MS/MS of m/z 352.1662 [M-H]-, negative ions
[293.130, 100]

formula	C20H23N3O3
smiles	Cc1cccc(-c2cncc(C(=O)N3CCCC(O)(CC(N)=O)C3)c2)c1
name	2-{3-hydroxy-1-[5-(3-methylphenyl)pyridine-3-carbonyl]piperidin-3-yl}acetamide
instrument	Bruker timsTOF Pro 2
collision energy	20 eV
ccs	192.2
